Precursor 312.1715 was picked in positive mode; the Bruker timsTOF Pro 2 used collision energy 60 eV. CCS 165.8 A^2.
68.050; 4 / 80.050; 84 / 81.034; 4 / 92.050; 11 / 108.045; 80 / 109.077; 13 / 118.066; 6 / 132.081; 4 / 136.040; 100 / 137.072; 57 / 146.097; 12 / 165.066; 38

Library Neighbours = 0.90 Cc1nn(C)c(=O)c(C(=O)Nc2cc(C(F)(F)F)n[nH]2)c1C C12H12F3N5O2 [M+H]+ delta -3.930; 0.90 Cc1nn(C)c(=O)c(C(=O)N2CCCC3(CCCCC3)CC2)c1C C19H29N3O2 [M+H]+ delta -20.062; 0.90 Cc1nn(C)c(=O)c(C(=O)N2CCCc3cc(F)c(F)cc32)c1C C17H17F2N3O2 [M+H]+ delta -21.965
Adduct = [M+H]+
Formula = C18H21N3O2
Groups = amide; benzene ring
Smiles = Cc1nn(C)c(=O)c(C(=O)N2CC(C)Cc3ccccc32)c1C
